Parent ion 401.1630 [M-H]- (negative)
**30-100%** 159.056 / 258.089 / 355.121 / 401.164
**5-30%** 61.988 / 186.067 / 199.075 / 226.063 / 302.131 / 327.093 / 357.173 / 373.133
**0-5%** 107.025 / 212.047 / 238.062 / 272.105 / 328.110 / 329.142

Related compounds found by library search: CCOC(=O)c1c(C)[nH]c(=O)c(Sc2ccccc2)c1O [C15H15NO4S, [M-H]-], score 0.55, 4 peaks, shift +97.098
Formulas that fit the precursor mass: C23H22N4O3 (+2.7 ppm), C15H32ClFN4OS2 (+3.2 ppm), C21H24F2N4S (+3.2 ppm), C14H32FN4O2PS2 (+3.6 ppm); 61 CHNOPSFCl formulas within 5 ppm
State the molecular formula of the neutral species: C23H22N4O3
Can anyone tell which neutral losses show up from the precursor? CO2 (carbon dioxide) to 357.173; C2H6O (ethanol) to 355.121
Structure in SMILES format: CCOC(=O)c1nn(-c2ccccc2)c(=O)cc1NCCc1c[nH]c2ccccc12
Which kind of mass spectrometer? Orbitrap ID-X
CE: NCE 20
